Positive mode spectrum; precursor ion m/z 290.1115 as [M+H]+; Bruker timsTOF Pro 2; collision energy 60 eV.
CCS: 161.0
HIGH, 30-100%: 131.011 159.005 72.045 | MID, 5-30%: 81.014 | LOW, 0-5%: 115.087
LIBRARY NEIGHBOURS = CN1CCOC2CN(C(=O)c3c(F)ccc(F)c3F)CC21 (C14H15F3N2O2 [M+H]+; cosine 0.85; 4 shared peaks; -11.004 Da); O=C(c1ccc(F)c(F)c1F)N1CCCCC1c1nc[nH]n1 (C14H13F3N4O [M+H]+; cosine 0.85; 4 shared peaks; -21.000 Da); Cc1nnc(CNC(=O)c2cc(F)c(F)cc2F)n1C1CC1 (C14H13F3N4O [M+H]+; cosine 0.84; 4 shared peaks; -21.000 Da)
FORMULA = C12H14F3N3O2
PRECURSOR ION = C12H15F3N3O2+
FRAGMENTS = 159.005 C7H2F3O+, 131.011 C6H2F3+, 72.045 C3H6NO+
RDBE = 6
GROUPS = amide, urea, benzene ring, aryl fluoride
SMILES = CN(C)C(=O)NCCNC(=O)c1cc(F)c(F)cc1F
NAME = N-{2-[(dimethylcarbamoyl)amino]ethyl}-2,4,5-trifluorobenzamide
